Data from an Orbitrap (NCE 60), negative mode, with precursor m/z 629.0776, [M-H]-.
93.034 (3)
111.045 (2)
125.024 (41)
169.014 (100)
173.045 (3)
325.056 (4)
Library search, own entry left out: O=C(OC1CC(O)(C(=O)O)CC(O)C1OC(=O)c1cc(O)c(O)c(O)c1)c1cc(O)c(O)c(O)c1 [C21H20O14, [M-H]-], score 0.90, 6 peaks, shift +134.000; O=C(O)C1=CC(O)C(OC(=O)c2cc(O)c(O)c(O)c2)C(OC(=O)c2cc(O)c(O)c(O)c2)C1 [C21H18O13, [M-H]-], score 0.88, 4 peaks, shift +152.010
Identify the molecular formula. C28H22O17
MS2 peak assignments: 325.056 C14H13O9-, 173.045 C7H9O5-, 169.014 C7H5O5-, 125.024 C6H5O3-, 93.034 C6H5O-
Chemical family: Depsides and depsidones
Output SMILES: O=C(O)C1=CC(O)C(O)C(OC(=O)c2cc(O)c(O)c(OC(=O)c3cc(O)c(O)c(OC(=O)c4cc(O)c(O)c(O)c4)c3)c2)C1
